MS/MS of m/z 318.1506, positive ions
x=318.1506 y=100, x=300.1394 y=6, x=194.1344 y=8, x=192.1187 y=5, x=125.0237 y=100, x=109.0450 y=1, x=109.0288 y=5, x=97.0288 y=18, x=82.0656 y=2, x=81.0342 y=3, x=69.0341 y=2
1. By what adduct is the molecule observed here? [M+H]+
2. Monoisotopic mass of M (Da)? 317.1427
3. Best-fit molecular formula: C18H20FNO3
4. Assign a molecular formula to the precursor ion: C18H21FNO3+
5. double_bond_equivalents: 9
6. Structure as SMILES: O=C(O)c1ccoc1CN1CCC(Cc2cccc(F)c2)CC1
7. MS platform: Bruker timsTOF Pro 2
8. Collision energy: 20/40/60 eV combined
9. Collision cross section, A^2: 176.4
